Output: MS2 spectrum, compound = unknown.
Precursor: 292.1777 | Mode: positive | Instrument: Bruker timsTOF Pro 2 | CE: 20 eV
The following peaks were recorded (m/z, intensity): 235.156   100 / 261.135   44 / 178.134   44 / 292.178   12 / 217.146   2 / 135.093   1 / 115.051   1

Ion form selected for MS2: [M+H]+
Key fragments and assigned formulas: 261.135 C13H17N4O2+; 235.156 C12H19N4O+; 178.134 C10H16N3+
What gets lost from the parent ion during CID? CH5N (methylamine) to 261.135
From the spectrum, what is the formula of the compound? C14H21N5O2
Detected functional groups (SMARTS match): amide; tertiary amine; urea; pyridine; piperazine
Assigned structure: N(CC(=O)N1CCN(Cc2ccccn2)CC1)C(=O)NC
